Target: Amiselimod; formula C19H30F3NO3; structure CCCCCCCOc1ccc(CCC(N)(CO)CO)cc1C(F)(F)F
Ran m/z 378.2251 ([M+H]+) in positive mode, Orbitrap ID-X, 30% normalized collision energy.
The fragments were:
175.0366	100	C8H6F3O+
227.0680	46	C12H10F3O+
207.0618	28	C12H9F2O+
55.0542	25	C4H7+
203.0705	24	C12H11O3+
97.1011	23	C7H13+
57.0698	19	C4H9+
159.0806	11
